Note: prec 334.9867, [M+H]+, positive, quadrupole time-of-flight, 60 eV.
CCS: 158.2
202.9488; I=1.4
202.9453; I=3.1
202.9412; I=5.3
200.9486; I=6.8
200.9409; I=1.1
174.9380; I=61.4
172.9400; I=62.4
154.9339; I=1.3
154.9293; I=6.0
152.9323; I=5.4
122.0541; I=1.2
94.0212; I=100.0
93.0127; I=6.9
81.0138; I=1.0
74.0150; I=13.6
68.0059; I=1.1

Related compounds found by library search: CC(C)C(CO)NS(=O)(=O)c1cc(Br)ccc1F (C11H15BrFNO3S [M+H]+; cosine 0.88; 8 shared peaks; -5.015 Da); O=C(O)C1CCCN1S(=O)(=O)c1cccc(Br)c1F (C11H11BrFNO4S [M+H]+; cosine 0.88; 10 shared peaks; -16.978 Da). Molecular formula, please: C11H12BrFN2O2S. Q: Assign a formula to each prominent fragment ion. 172.9400 C6H3BrF+; 152.9323 C6H2Br+; 94.0212 C6H3F+; 93.0127 C6H2F+; 74.0150 C6H2+. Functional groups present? nitrile; sulfonamide; benzene ring; aryl fluoride; aryl bromide. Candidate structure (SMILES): O=S(=O)(c1ccc(F)c(Br)c1)N(C)C(C)CC#N. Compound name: 3-bromo-N-(1-cyanopropan-2-yl)-4-fluoro-N-methylbenzene-1-sulfonamide.
